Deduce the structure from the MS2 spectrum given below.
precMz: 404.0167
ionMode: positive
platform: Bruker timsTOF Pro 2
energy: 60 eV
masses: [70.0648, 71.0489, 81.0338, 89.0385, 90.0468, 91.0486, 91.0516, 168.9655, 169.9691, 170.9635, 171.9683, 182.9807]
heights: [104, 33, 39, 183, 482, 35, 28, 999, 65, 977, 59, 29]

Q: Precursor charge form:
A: [M+H]+
Q: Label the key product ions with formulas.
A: 168.9655 C7H6Br+; 90.0468 C7H6+; 89.0385 C7H5+; 81.0338 C5H5O+; 71.0489 C4H7O+; 70.0648 C4H8N+
Q: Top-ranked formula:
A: C15H18BrNO5S
Q: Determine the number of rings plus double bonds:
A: 7
Q: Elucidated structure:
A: COC(=O)C(NC(=O)CS(=O)(=O)Cc1cccc(Br)c1)C1CC1
Q: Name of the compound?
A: methyl 2-{2-[(3-bromophenyl)methanesulfonyl]acetamido}-2-cyclopropylacetate
